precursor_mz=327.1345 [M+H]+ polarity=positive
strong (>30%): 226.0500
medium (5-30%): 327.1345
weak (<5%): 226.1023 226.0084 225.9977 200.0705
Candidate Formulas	C10H20ClFN6O3 (+0.9 ppm), C18H18N2O4 (+1.7 ppm), C19H14N6 (-2.4 ppm), C16H20F2N2OS (+2.4 ppm), C10H22N4O6S (+3.7 ppm); 24 CHNOPSFCl formulas within 5 ppm
Formula	C18H18N2O4
Fragments	226.0500 C13H8NO3+
Smiles	Cn1c(C(=O)NCC2CCCO2)cc2c(=O)oc3ccccc3c21
Name	1-METHYL-4-OXO-N-[(OXOLAN-2-YL)METHYL]-1H,4H-CHROMENO[4,3-B]PYRROLE-2-CARBOXAMIDE
Instrument	Orbitrap ID-X
Collision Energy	NCE 20
